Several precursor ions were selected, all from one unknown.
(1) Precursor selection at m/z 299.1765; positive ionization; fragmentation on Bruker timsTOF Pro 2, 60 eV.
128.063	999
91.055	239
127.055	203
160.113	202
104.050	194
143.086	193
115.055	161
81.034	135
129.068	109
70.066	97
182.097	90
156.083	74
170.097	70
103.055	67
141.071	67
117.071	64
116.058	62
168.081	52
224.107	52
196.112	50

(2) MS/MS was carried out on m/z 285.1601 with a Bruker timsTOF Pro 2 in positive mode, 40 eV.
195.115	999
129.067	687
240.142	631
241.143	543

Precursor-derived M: 316.1798 from 299.1765 as [M+H-H2O]+, 316.1790 from 285.1601 as [M+H-CH3OH]+.
1. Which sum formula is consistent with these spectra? C18H24N2O3
2. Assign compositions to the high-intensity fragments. from the [M+H-H2O]+ precursor, 160.113 C11H14N+; 128.063 C10H8+; 127.055 C10H7+; 104.050 C7H6N+; 91.055 C7H7+
3. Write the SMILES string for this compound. COc1ccccc1CC1CCCN1C(=O)CNC(=O)C1CC1
4. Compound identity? N-(2-{2-[(2-methoxyphenyl)methyl]pyrrolidin-1-yl}-2-oxoethyl)cyclopropanecarboxamide
